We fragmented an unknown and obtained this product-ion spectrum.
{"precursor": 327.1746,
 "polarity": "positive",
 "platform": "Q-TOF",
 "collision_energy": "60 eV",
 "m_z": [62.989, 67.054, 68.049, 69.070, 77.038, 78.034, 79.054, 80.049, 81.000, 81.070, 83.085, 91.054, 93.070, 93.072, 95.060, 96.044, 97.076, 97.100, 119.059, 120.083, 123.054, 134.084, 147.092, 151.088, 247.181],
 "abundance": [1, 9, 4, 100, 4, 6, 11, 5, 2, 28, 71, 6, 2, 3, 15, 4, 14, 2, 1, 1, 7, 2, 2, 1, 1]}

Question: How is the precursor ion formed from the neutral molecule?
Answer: [M+H]+
Question: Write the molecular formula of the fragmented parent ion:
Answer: C16H27N2O3S+
Question: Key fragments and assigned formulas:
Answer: 123.054 C6H7N2O+, 97.076 C5H9N2+, 95.060 C5H7N2+, 83.085 C6H11+, 81.070 C6H9+, 79.054 C6H7+, 69.070 C5H9+, 67.054 C5H7+
Question: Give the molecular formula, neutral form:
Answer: C16H26N2O3S
Question: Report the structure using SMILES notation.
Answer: CC(C)C1CCC(c2nc(C3(S(C)(=O)=O)CCC3)no2)CC1
